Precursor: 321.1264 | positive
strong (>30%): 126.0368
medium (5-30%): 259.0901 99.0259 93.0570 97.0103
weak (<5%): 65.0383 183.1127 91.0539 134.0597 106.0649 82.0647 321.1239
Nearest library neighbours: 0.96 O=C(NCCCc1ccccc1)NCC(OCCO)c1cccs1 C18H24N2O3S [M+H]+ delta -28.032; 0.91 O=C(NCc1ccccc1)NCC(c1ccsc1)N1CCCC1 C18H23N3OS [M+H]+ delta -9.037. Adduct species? [M+H]+. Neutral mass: 320.1195. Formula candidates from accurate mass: C16H20N2O3S (-1.1 ppm), C14H14F2N6O (-1.8 ppm), C18H21ClO3 (+3.8 ppm); 30 CHNOPSFCl formulas within 5 ppm. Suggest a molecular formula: C16H20N2O3S. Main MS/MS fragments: 259.0901 C14H15N2OS+, 126.0368 C6H8NS+, 99.0259 C5H7S+, 97.0103 C5H5S+, 93.0570 C6H7N+. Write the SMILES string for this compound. Cc1ccccc1NC(=O)NCC(OCCO)c1cccs1. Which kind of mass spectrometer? Orbitrap ID-X. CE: merged NCE 20/30/60.
